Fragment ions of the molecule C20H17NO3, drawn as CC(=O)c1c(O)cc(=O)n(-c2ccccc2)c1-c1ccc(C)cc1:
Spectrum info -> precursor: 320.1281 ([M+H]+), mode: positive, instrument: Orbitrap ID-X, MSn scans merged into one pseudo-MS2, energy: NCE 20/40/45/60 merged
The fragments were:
Big peaks (over 30%): 118.0650 160.0755 [C10H10NO+] 228.0655 [C13H10NO3+] 320.1278 [C20H18NO3+] | Mid-size peaks (5 to 30%): 51.0229 67.0177 68.9970 77.0384 [C6H5+] 95.0490 103.0541 117.0572 130.0650 186.0548 [C11H8NO2+] | Small peaks (up to 5%): 53.0385 91.0541 [C7H7+] 158.0599 [C10H8NO+] 204.0654
